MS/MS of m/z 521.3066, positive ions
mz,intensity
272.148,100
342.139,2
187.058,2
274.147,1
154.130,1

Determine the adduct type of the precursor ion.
[2M+Na]+
Neutral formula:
C12H19N5O
Detected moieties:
urea
Name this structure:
1-[(3-cyclopropyl-1H-1,2,4-triazol-5-yl)methyl]-3-[(1S)-2,2-dimethylcyclopropyl]urea
Assigned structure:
CC1(C)CC1NC(=O)NCc1nc(C2CC2)n[nH]1
Instrument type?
Bruker timsTOF Pro 2
Collision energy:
20/40/60 eV combined
CCS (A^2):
284.9
